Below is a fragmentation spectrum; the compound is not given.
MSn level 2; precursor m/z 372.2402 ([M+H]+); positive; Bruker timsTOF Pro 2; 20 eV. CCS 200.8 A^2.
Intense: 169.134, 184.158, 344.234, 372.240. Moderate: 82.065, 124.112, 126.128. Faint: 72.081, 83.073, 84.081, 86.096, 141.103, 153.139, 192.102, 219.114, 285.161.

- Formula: C20H29N5O2
- Which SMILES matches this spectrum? COc1ccc(C)c(-c2cn(CC(=O)NC3CCN(C(C)C)CC3)nn2)c1
